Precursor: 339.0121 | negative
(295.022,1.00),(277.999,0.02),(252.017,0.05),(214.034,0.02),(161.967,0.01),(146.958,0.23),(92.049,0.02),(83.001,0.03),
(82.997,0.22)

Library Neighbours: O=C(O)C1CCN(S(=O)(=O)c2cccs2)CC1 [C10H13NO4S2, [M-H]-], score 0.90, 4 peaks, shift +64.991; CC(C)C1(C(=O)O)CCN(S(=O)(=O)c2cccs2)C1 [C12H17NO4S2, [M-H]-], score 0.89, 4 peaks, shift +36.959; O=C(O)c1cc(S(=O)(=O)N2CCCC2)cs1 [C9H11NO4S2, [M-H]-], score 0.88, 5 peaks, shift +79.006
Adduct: [M-H]-
Neutral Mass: 340.0188
Formula: C13H12N2O5S2
Fragments: 295.022 C12H11N2O3S2-; 252.017 C11H10NO2S2-; 146.958 C4H3O2S2-; 82.997 C4H3S-
Groups: carboxylic acid; amide; aniline nitrogen; sulfonamide; benzene ring; thiophene
Smiles: Cc1cccc(C(N)=O)c1NS(=O)(=O)c1csc(C(=O)O)c1
Instrument: Bruker timsTOF Pro 2
Collision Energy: stepped 20/40/60 eV
Ccs: 164.7
